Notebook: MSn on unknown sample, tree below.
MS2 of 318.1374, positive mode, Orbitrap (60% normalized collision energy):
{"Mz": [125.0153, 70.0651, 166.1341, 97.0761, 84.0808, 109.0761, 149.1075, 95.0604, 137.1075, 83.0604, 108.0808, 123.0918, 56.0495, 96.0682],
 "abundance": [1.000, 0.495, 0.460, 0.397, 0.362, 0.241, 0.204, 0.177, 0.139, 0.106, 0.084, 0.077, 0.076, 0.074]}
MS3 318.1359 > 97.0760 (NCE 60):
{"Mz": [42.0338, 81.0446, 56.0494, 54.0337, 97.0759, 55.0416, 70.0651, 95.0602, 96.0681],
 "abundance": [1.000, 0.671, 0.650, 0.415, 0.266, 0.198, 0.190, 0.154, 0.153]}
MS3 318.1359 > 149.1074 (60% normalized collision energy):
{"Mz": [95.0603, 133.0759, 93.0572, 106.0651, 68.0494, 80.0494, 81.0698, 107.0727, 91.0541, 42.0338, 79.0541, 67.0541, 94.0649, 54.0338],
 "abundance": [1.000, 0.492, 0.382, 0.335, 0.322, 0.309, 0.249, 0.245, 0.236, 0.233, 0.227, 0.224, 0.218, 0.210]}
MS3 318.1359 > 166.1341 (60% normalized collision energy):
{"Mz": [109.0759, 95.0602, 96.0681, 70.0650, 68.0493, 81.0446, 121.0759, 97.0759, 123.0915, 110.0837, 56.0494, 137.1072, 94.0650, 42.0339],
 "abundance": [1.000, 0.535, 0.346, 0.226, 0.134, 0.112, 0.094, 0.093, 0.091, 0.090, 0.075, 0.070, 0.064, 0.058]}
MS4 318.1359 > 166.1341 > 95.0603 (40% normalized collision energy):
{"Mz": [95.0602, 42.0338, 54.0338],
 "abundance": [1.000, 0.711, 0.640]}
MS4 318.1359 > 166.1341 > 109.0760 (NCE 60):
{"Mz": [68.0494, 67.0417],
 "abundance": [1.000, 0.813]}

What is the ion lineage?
C17H21ClN3O+ -(C12H12ClNO)-> C5H9N2+
C17H21ClN3O+ -(C8H8ClNO)-> C9H13N2+
C17H21ClN3O+ -(C8H5ClO)-> C9H16N3+ -(C4H9N)-> C5H7N2+
C17H21ClN3O+ -(C8H5ClO)-> C9H16N3+ -(C3H7N)-> C6H9N2+
Q: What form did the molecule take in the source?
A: [M+H]+
Q: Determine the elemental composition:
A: C17H20ClN3O
Q: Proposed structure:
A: Cn1cncc1C1CCCN(C(=O)Cc2ccccc2Cl)C1
